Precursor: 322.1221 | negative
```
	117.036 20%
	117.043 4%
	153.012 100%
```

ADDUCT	[M-H]-
NEUTRAL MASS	323.1288
CANDIDATE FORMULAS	C16H14FN7 (-0.3 ppm), C13H23FNO5P (-1.3 ppm), C17H22ClNO3 (+1.7 ppm), C9H19FN7O3P (+7.0 ppm), C20H18FNO2 (-8.6 ppm); 42 CHNOPSFCl formulas within 10 ppm
FORMULA	C17H22ClNO3
SMILES	CC1CC(CCNC(=O)C2COc3ccc(Cl)cc32)CCO1
INSTRUMENT	Bruker timsTOF Pro 2
COLLISION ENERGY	60 eV
CCS	175.8
